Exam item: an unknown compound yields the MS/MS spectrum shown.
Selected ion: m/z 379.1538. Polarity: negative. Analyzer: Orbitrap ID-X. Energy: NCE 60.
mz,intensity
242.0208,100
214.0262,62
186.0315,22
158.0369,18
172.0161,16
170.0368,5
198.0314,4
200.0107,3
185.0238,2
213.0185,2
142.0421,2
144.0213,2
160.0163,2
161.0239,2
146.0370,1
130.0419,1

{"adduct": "[M-H]-", "formula": "C23H24O5", "name": "7-[(2E)-3,7-dimethylocta-2,6-dienoxy]-1,3-dihydroxyxanthen-9-one", "smiles": "CC(C)=CCCC(C)=CCOc1ccc2oc3cc(O)cc(O)c3c(=O)c2c1", "reported_from": "Cratoxylum cochinchinense"}
